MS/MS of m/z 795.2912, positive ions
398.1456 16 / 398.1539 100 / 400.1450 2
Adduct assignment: [2M+H]+. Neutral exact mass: 397.1438. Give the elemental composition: C21H20FN3O4. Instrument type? Bruker timsTOF Pro 2. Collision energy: 20 eV. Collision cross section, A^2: 265.3.
